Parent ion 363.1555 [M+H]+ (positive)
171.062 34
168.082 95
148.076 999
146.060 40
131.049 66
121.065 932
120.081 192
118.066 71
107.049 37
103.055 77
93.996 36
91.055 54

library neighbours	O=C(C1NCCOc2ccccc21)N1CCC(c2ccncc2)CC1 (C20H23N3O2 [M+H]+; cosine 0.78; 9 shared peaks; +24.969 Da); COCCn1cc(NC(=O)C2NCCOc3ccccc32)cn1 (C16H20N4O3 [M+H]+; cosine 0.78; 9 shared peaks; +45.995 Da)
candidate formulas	C16H24F2N2O3S (+1.8 ppm), C14H26F4N2S2 (+2.4 ppm), C10H25F2N6O2PS (+4.7 ppm); 91 CHNOPSFCl formulas within 10 ppm
formula	C16H24F2N2O3S
precursor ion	C16H25F2N2O3S+
smiles	CN(C1CCCCC1)S(=O)(=O)NCCc1ccccc1OC(F)F
instrument	Bruker timsTOF Pro 2
collision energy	40 eV
ccs	256.9
